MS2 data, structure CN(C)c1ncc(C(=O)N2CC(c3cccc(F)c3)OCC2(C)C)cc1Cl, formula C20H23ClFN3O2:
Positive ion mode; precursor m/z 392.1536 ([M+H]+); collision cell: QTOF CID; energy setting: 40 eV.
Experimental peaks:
169.017 ... 47.8; 183.032 ... 56.4; 185.048 ... 52.7; 320.097 ... 40.5; 336.092 ... 20.0; 392.154 ... 100.0
CCS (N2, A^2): 188.0
